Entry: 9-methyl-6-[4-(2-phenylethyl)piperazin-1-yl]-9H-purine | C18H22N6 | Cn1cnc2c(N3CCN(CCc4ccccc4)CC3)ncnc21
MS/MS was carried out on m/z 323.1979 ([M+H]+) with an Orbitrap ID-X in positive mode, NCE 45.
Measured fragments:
105.0694 12
139.0549 4
148.1118 3
174.1024 8
176.0929 100
202.1087 6
